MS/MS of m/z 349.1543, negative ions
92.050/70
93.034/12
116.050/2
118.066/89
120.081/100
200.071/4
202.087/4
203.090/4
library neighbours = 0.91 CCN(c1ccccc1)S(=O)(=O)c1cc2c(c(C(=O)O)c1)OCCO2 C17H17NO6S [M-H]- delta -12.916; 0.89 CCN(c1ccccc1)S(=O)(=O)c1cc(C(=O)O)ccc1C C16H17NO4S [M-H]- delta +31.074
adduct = [M-H]-
candidate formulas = C17H26F3O2P (-1.9 ppm), C21H22N2O3 (-4.2 ppm), C12H24FN6O3P (-4.5 ppm); 28 CHNOPSFCl formulas within 5 ppm
formula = C21H22N2O3
fragments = 120.081 C8H10N-; 118.066 C8H8N-; 92.050 C6H6N-
smiles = CCc1cccc2c1c(O)c(C(=O)N(CC)c1ccccc1)c(=O)n2C
name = Paquinimod
instrument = Orbitrap ID-X
collision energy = NCE 60
